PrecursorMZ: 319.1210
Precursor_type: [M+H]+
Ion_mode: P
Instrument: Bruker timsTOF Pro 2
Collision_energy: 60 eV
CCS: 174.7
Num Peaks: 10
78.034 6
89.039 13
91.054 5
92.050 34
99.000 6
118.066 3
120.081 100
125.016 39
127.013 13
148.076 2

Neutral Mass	318.1135
Candidate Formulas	C17H19ClN2O2 (+0.7 ppm), C12H16F2N4O4 (-0.7 ppm), C13H20FN2O4P (-2.4 ppm), C7H20ClFN8OS (-5.1 ppm), C10H24ClN2O5P (+8.1 ppm); 61 CHNOPSFCl formulas within 10 ppm
Formula	C17H19ClN2O2
Diagnostic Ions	125.016 = chlorobenzyl, 91.054 = benzyl/tropylium
Smiles	COc1cccc(Cl)c1CNC(=O)CCCc1ccccn1
